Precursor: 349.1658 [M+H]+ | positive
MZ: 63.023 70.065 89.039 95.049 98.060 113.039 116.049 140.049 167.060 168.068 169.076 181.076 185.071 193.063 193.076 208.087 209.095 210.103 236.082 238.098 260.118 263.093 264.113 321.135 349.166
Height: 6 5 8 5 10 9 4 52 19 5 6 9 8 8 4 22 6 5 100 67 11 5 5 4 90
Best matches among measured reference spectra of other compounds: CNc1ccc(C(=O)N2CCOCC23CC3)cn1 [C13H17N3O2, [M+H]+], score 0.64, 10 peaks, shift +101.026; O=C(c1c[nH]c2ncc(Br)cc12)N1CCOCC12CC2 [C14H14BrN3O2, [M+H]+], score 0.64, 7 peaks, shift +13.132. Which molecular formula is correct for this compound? C20H20N4O2. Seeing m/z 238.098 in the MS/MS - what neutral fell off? C6H9NO. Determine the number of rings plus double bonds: 13. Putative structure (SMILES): Cc1nn(-c2ccccc2)c2ncc(C(=O)N3CCOCC34CC4)cc12. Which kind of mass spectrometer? Orbitrap ID-X, MSn scans merged into one pseudo-MS2. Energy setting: NCE 20/40/45/60 merged.
